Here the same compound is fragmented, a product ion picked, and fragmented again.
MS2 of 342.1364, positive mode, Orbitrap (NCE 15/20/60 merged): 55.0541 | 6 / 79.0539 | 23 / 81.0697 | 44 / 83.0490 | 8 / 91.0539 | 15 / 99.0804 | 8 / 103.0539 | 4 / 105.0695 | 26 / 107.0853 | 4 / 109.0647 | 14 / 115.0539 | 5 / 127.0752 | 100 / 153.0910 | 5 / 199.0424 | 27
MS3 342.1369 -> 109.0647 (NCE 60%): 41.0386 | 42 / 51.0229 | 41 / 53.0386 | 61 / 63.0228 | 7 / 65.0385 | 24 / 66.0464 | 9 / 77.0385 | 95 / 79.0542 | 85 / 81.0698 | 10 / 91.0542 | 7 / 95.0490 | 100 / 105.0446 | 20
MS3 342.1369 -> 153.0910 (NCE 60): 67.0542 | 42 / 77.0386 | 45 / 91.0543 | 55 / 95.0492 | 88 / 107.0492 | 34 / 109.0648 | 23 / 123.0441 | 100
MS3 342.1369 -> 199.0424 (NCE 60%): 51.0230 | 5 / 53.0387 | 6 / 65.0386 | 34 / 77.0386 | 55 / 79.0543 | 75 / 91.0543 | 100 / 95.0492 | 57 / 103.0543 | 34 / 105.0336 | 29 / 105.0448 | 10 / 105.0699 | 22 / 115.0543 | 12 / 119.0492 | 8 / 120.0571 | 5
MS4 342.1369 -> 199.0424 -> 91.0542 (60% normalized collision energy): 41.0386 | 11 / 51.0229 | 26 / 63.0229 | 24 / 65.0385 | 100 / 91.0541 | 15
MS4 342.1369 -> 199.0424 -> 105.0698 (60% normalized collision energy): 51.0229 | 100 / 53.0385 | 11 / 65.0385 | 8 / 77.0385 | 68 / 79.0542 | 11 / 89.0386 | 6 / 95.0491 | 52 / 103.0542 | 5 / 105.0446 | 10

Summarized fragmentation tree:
C16H24NO5S+ -(C9H15NO4S)-> C7H9O+
C16H24NO5S+ -(C7H13NO2)-> C9H11O3S+ -(C2H4O3S)-> C7H7+
C16H24NO5S+ -(C7H13NO2)-> C9H11O3S+ -(CH2O3S)-> C8H9+
{"adduct": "[M+H]+", "formula": "C16H23NO5S", "smiles": "O=S(=O)(NC(=O)C1CCCOCC1)c1ccc(OC)c(C)c1C"}
